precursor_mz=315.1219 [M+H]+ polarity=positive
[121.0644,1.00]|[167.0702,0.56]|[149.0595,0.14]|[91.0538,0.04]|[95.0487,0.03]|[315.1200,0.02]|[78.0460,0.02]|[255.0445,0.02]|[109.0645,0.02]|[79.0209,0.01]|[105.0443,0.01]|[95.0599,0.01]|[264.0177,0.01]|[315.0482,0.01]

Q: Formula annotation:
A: C18H18O5
Q: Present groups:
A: ester, ketone, methoxy, benzene ring
Q: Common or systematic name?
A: 2-(4-methoxyphenyl)-2-oxoethyl (4-methoxyphenyl)acetate
Q: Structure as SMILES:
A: COc1ccc(CC(=O)OCC(=O)c2ccc(OC)cc2)cc1
Q: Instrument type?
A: Orbitrap ID-X
Q: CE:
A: stepped or merged NCE 15/20/60
